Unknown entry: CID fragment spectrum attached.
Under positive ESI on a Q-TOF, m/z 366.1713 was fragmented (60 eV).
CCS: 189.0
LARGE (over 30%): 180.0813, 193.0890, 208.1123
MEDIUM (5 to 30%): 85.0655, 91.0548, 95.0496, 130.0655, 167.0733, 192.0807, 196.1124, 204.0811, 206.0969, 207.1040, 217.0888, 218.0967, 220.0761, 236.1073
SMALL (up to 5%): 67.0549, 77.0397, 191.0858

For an [M+H]+ ion, the uncharged species has mass 366.1713 - 1.0073 = 365.1640 Da.
63 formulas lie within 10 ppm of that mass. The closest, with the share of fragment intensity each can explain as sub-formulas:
C23H19N5 -0.1 ppm, 98%
C20H20FN5O -3.2 ppm, 100%
C22H23NO4 +3.6 ppm, 100%
C22H24ClN3 -5.1 ppm, 98%
The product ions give C22H23NO4 and C20H20FN5O the same support; formula: C22H23NO4 (+3.6 ppm, RDBE 12).
Annotated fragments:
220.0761 C15H10NO+, loss of C7H14O3
218.0967 C16H12N+, loss of C6H12O4
208.1123 C15H14N+, loss of C7H10O4
206.0969 C15H12N+, loss of C7H12O4
196.1124 C14H14N+, loss of C8H10O4
193.0890 C14H11N+, loss of C8H13O4
192.0807 C14H10N+, loss of C8H14O4
180.0813 C13H10N+, loss of C9H14O4
91.0548 C7H7+, loss of C15H17NO4; benzyl/tropylium
Which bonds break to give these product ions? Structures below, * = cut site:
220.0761 *C(=O)N1c2ccccc2CCc2ccccc21
196.1124 *N1c2ccccc2CCc2ccccc21
193.0890 *N1c2ccccc2CCc2ccccc21
192.0807 *N1c2ccccc2CCc2ccccc21
It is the C22H23NO4 compound drawn as O=C(COC(=O)C1(O)CCCC1)N1c2ccccc2CCc2ccccc21.
